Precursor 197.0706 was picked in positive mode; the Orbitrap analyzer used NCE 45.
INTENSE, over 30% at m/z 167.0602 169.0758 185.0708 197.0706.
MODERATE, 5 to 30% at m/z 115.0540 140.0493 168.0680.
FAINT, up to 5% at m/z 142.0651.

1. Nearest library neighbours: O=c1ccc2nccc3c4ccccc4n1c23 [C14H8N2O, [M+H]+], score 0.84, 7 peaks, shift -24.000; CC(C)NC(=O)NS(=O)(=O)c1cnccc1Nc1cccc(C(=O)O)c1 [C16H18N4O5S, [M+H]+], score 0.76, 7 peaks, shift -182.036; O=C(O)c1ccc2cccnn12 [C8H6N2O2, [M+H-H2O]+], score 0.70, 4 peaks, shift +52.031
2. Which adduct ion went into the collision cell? [M+H]+
3. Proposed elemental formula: C12H8N2O
4. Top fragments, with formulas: 169.0758 C11H9N2+; 168.0680 C11H8N2+; 167.0602 C11H7N2+
5. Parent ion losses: CO (carbon monoxide) to 169.0758; CH2O (formaldehyde) to 167.0602
6. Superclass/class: Harmala alkaloids
7. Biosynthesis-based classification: Alkaloids > Tryptophan alkaloids > Carboline alkaloids
8. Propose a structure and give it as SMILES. c1cc2c([nH]c3ccccc32)c(C=O)n1
9. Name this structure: 9H-pyrido[3,4-b]indole-1-carbaldehyde
10. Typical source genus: Picrasma
